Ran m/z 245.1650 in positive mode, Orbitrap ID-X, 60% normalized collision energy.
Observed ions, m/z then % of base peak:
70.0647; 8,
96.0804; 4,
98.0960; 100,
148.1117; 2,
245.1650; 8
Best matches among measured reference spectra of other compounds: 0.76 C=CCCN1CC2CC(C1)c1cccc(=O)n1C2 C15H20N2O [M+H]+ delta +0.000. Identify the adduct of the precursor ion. [M+H]+. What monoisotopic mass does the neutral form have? 244.1576. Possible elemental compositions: C15H20N2O (+0.7 ppm), C12H21FN2O2 (-4.0 ppm). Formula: C15H20N2O. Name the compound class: Alkaloids and derivatives > Lupin alkaloids. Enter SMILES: O=c1cccc2n1CC1CC2CN2CCCCC12.
